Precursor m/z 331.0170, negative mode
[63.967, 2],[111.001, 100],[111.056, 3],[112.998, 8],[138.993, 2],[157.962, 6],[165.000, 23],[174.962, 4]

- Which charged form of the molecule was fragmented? [M-H]-
- neutral_monoisotopic_mass: 332.0234
- Formula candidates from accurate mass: C12H13ClN2O5S (+2.7 ppm), C14H14Cl2O5 (+7.4 ppm), C9H8F4N2O7 (-7.5 ppm), C14H7F2N4O2P (-9.6 ppm), C11H10FN2O7P (+10.0 ppm); 115 CHNOPSFCl formulas within 10 ppm
- Neutral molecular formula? C12H13ClN2O5S
- Assigned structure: CC1C(=O)N(C)CN1S(=O)(=O)c1ccc(C(=O)O)cc1Cl
- Which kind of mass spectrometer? Bruker timsTOF Pro 2
- CE: 60 eV
- CCS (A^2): 173.8
